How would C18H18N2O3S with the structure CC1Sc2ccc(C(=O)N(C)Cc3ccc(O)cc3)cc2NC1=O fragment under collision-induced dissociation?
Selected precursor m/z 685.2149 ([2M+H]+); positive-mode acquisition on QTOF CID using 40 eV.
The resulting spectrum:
mz 97.0435 intens 28
mz 107.0495 intens 278 (C7H7O+)
mz 206.0271 intens 38 (C10H8NO2S+)
mz 237.0690 intens 999 (C11H13N2O2S+)
mz 239.0641 intens 60 (C14H11N2S+)
